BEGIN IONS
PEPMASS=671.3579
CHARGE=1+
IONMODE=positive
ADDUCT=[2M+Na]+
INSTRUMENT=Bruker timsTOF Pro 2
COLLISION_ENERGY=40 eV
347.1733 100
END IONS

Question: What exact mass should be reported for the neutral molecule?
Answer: 324.1838
Question: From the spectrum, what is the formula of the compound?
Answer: C20H24N2O2
Question: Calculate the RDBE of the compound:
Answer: 10
